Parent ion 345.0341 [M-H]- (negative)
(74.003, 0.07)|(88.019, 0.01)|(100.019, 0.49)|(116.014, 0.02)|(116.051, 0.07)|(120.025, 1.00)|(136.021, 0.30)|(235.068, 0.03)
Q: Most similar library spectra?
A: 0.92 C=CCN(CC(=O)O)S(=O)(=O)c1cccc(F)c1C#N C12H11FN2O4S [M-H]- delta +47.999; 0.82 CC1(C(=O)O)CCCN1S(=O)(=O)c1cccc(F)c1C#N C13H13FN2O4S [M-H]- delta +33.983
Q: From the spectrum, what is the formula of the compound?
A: C16H11FN2O4S
Q: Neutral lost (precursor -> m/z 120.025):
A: C9H7NO4S
Q: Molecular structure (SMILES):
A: N#Cc1ccc(S(=O)(=O)N2c3ccccc3CC2C(=O)O)cc1F
Q: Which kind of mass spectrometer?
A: Bruker timsTOF Pro 2
Q: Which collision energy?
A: 60 eV
Q: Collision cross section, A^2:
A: 173.0
